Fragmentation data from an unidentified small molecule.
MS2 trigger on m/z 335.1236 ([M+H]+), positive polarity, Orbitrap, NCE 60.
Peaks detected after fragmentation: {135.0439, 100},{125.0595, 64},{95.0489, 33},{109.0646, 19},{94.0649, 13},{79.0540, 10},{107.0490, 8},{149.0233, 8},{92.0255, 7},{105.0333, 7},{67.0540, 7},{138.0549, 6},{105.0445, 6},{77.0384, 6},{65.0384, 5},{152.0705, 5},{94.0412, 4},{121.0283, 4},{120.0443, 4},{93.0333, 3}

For [M+H]+ the neutral molecule weighs 335.1236 - 1.0073 = 334.1163.
5 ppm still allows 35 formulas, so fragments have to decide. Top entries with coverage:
C14H20F2N2O3S +0.2 ppm, 100%
C16H18N2O6 -0.5 ppm, 100%
C10H19N6O5P +2.6 ppm, 100%
Fragment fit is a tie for C16H18N2O6 and C10H19N6O5P. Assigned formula C16H18N2O6 (-0.5 ppm, RDBE 9).
Fragment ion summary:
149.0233 C8H5O3+, loss of C8H14N2O3
135.0439 C8H7O2+, loss of C8H12N2O4; methylenedioxybenzyl or methoxybenzoyl
125.0595 C7H9O2+, loss of C9H10N2O4
109.0646 C7H9O+, loss of C9H10N2O5
107.0490 C7H7O+, loss of C9H12N2O5
95.0489 C6H7O+, loss of C10H12N2O5
94.0649 C6H8N+, loss of C10H11NO6
92.0255 C6H4O+, loss of C10H15N2O5
79.0540 C6H7+, loss of C10H12N2O6
Which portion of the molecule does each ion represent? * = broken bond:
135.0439 *C(=O)c1cccc(OC)c1
109.0646 *c1cccc(OC)c1
107.0490 *c1cccc(OC)c1
95.0489 *Oc1cccc(*)c1
Note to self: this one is COc1cccc(C(=O)NC2CC(N)(C(=O)O)C3C(C(=O)O)C23)c1, C16H18N2O6.
Identify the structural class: Carboxylic acids and derivatives / Amino acids, peptides, and analogues
